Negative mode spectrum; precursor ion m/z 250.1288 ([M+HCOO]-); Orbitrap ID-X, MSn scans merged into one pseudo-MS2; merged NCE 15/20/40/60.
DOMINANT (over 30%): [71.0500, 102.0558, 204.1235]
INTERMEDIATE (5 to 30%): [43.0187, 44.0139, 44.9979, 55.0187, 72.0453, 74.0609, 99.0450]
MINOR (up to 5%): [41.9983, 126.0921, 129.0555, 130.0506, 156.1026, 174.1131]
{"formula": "C9H19NO4", "groups": "amide, alcohol", "smiles": "CC(C)(CO)C(O)C(=O)NCCCO"}
